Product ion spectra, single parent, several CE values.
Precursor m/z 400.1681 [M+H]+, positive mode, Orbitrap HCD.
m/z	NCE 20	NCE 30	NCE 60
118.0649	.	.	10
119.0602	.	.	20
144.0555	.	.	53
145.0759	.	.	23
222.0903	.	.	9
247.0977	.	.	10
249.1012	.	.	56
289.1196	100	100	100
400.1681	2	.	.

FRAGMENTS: 289.1196 C16H13N6+; 247.0977 C15H11N4+
FORMULA: C22H18FN7
SMILES: Cc1cccc(-c2[nH]c(CNc3ccccc3F)nc2-c2ccc3ncnn3c2)n1
NAME: vactosertib
